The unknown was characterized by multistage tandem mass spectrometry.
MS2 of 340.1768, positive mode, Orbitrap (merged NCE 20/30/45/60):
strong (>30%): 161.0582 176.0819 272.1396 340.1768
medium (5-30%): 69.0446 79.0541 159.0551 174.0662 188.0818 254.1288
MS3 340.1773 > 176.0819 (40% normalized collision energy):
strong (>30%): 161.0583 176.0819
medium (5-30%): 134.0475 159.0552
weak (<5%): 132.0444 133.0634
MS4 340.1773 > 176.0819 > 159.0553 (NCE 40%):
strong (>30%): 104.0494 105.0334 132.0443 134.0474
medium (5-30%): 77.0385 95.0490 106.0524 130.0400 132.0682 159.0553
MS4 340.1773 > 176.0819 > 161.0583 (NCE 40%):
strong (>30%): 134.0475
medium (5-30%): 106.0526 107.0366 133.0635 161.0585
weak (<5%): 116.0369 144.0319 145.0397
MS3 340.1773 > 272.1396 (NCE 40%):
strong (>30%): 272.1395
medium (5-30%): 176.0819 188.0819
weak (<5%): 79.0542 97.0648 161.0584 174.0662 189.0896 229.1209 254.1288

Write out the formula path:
C18H22N5O2+ -(C9H12N2O)-> C9H10N3O+ -(H3N)-> C9H7N2O+
C18H22N5O2+ -(C9H12N2O)-> C9H10N3O+ -(CH3)-> C8H7N3O+
C18H22N5O2+ -(C3H4N2)-> C15H18N3O2+
Ionization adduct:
[M+H]+
MolecularFormula:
C18H21N5O2
Please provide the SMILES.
COc1cccc2c(NC3CC(Cn4ccnc4)CC3O)ncnc12
